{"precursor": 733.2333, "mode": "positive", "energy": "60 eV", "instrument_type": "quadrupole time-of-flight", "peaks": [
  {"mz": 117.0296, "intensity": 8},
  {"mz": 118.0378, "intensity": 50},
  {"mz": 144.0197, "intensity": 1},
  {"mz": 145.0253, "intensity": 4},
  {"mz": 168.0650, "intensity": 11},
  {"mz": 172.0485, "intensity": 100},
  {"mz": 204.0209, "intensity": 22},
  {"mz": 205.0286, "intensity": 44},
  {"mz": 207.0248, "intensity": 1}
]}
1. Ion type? [2M+Na]+
2. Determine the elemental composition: C16H17N7OS
3. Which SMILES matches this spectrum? Cc1ccc(-n2nnnc2SC(C)C(=O)Nc2ncccn2)c(C)c1
4. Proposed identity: 2-{[1-(2,4-dimethylphenyl)-1H-1,2,3,4-tetrazol-5-yl]sulfanyl}-N-(pyrimidin-2-yl)propanamide
